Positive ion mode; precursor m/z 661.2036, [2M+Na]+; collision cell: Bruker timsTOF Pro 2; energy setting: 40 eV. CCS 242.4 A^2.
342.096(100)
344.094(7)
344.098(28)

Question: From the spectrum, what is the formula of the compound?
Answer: C16H18ClN3O2
